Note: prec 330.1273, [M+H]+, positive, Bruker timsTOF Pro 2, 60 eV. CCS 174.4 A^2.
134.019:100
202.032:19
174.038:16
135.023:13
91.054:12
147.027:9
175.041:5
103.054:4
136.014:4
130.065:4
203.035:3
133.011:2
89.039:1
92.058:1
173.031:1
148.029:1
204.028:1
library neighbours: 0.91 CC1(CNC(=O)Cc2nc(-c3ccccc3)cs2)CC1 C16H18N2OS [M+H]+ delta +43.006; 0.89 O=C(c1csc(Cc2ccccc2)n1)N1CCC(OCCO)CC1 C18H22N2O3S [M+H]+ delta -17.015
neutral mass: 329.1198
formula: C17H19N3O2S
precursor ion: C17H20N3O2S+
fragments: 202.032 C11H8NOS+; 174.038 C10H8NS+
smiles: CN(C)C(=O)C1(NC(=O)Cc2nc(-c3ccccc3)cs2)CC1
name: N,N-dimethyl-1-[2-(4-phenyl-1,3-thiazol-2-yl)acetamido]cyclopropane-1-carboxamide
